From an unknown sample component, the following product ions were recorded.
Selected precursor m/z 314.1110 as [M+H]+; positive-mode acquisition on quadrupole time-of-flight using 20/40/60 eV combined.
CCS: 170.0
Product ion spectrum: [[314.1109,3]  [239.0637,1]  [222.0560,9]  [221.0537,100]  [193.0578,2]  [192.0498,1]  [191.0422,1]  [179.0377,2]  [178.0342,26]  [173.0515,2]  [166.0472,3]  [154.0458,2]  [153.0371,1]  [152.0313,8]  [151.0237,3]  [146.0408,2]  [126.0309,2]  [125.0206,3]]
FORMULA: C17H13F2N3O
GROUPS: amide; benzene ring; pyrazole; aryl fluoride; alkyne
SMILES: C#CCN(CC#C)C(=O)c1cc(C)n(-c2ccc(F)cc2F)n1
NAME: 1-(2,4-difluorophenyl)-5-methyl-N,N-bis(prop-2-yn-1-yl)-1H-pyrazole-3-carboxamide
